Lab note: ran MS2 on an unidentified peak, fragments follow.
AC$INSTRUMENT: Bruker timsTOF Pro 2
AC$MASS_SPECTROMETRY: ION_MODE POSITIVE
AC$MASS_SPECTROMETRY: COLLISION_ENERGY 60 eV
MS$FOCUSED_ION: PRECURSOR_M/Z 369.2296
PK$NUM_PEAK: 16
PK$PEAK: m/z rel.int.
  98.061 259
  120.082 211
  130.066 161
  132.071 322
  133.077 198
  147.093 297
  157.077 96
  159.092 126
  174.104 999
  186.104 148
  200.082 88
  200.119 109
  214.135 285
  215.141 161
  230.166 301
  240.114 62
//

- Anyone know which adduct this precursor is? [M+H]+
- Proposed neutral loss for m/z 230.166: C7H9NO2
- State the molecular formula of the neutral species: C21H28N4O2
- Equivalents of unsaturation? 10
- Which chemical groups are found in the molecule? amide, benzene ring, pyrrolidine, pyrazole
- Annotation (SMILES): C1(C(=O)Nc2cc(C(C)(C)C)nn2-c2cccc(C)c2)CCN(C(C)=O)C1
